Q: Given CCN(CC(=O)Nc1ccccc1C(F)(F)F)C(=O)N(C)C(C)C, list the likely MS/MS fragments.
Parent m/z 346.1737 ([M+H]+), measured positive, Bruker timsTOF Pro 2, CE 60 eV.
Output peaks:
100.076[8], 127.036[30], 134.040[5], 140.033[3], 142.046[4], 154.046[26], 168.026[100].
Ion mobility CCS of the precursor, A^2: 176.2
